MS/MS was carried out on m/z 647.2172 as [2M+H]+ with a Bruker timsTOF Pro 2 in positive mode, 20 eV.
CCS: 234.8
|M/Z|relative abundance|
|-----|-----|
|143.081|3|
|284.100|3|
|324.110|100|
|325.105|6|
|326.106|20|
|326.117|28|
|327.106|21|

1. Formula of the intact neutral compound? C15H18ClN3O3
2. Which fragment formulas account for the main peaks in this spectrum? 324.110 C15H19ClN3O3+; 143.081 C6H11N2O2+
3. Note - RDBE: 8
4. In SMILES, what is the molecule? CC(=O)NCCNC(=O)C1CC(=O)N(c2cccc(Cl)c2)C1
